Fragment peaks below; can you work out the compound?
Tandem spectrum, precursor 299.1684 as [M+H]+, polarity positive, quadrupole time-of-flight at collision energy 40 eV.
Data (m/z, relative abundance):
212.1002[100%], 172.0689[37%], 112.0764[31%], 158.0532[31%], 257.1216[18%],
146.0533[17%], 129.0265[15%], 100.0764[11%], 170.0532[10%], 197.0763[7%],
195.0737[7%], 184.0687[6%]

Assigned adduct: [M+H]+. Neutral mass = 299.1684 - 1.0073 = 298.1611 Da.
Candidate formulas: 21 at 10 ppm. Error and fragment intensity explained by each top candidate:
C14H20F2N4O +2.0 ppm, 100%
C17H19FN4 +5.9 ppm, 69%
C9H23FN6O2S +8.1 ppm, 56%
C17H19FN4 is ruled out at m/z 112.0764, a fragment that C14H20F2N4O explains as C6H10NO+.
Best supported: C14H20F2N4O, mass error +2.0 ppm, RDBE 6.
Assign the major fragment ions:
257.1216 C11H15F2N4O+, loss of C3H6
212.1002 C10H12F2N3+, loss of morpholine (C4H9NO)
172.0689 C7H8F2N3+, loss of C7H13NO
158.0532 C6H6F2N3+, loss of C8H15NO
146.0533 C5H6F2N3+, loss of C9H15NO
129.0265 C5H3F2N2+, loss of C9H18N2O
112.0764 C6H10NO+, loss of C8H11F2N3
Annotated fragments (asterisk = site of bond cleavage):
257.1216 *C(CN(*)c1cc(C(F)F)ncn1)N1CCOCC1
212.1002 *C1CN(c2cc(C(F)F)ncn2)CC1C
172.0689 *CN(C*)c1cc(C(F)F)ncn1
146.0533 *N(*)c1cc(C(F)F)ncn1
The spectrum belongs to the C14H20F2N4O compound CC1CN(c2cc(C(F)F)ncn2)CC1N1CCOCC1.
